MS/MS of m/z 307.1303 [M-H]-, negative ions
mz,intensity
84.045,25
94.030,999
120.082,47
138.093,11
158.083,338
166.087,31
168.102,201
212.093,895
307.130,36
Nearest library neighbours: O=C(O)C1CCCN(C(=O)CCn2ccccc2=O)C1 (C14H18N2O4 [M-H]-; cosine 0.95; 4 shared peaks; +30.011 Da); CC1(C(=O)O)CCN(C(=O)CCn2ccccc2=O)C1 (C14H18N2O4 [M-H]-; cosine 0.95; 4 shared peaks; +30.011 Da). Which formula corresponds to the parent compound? C15H20N2O5. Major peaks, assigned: 212.093 C10H14NO4-; 168.102 C9H14NO2-; 166.087 C9H12NO2-; 158.083 C7H12NO3-; 120.082 C8H10N-; 94.030 C5H4NO-. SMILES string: O=C(O)CN(C(=O)CCn1ccccc1=O)C1CCOCC1. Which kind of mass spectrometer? Bruker timsTOF Pro 2. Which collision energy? 20/40/60 eV combined. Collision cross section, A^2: 173.2.
